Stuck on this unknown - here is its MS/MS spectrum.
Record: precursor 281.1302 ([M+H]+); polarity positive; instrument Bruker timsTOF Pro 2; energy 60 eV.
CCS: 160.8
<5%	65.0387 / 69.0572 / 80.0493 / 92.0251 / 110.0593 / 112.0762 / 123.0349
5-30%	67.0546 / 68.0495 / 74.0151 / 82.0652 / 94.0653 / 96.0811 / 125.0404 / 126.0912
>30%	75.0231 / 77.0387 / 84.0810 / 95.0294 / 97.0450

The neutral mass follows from [M+H]+ as 281.1302 - 1.0073 = 280.1229 Da.
Filtering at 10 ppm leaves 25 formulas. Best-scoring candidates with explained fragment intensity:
C14H17FN2O3 +2.2 ppm, 100%
C14H20N2O2S -5.8 ppm, 100%
C12H14F2N6 -6.7 ppm, 100%
The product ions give C14H17FN2O3 and C12H14F2N6 the same support; formula: C14H17FN2O3 (+2.2 ppm, RDBE 7).
Explained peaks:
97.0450 C6H6F+, loss of C8H12N2O3
95.0294 C6H4F+, loss of C8H14N2O3
94.0653 C6H8N+, loss of C8H10FNO3
84.0810 C5H10N+, loss of C9H8FNO3; tetrahydropyridinium (piperidine type)
82.0652 C5H8N+, loss of C9H10FNO3
77.0387 C6H5+, loss of C8H13FN2O3; phenyl
75.0231 C6H3+, loss of C8H15FN2O3
74.0151 C6H2+, loss of C8H16FN2O3
67.0546 C5H7+, loss of C9H11FN2O3
Bond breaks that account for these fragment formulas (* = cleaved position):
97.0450 *c1ccccc1F
95.0294 *c1ccccc1F
84.0810 *C1CCCN(*)C1
82.0652 *C1CCCN(*)C1
The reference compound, NC(=O)C1CCCN(C(=O)COc2ccccc2F)C1, has the formula C14H17FN2O3.
